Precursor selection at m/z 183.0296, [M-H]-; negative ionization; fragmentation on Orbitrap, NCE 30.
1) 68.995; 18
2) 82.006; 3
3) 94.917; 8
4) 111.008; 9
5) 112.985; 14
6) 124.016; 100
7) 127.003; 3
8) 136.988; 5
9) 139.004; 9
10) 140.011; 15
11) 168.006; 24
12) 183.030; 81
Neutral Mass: 184.0372
Candidate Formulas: C6H10F2O2S (-0.4 ppm), C8H8O5 (-1.6 ppm)
Formula: C8H8O5
Fragments: 168.006 C7H4O5-; 140.011 C6H4O4-; 124.016 C6H4O3-
Np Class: Shikimates and Phenylpropanoids > Phenolic acids (C6-C1) > Simple phenolic acids
Name: Methyl gallate
Smiles: COC(=O)c1cc(O)c(O)c(O)c1
Reported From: Haematoxylum campechianum, Paeonia emodi and others
